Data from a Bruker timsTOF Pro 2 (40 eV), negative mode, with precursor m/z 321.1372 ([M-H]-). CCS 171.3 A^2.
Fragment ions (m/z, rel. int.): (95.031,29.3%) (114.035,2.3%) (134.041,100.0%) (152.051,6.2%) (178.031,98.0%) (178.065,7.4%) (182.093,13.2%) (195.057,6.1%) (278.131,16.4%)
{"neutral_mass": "322.1441", "precursor_ion": "C15H18FN4O3-", "fragments": "278.131 C14H17FN3O2-, 195.057 C9H8FN2O2-, 182.093 C8H12N3O2-, 178.031 C9H5FNO2-, 152.051 C8H7FNO-, 134.041 C8H5FN-, 95.031 C6H4F-", "neutral_losses": "CHNO (isocyanic acid) to 278.131", "formula": "C15H19FN4O3", "rdbe": "8", "groups": "amide; urea; benzene ring; aryl fluoride", "smiles": "C(N)(=O)N1CCCN(C(=O)CNC(=O)c2cccc(F)c2)CC1"}
